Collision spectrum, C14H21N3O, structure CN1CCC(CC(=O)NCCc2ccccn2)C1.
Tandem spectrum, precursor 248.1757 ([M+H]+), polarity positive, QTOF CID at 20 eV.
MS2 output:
MAJOR (30-100%): 126.092 [C7H12NO+] 248.176 [C14H22N3O+]. MODERATE (5-30%): 106.066 [C7H8N+] 123.092 [C7H11N2+] 143.118 [C7H15N2O+]. MINOR (0-5%): 82.066 [C5H8N+].
Ion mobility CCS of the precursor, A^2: 161.4
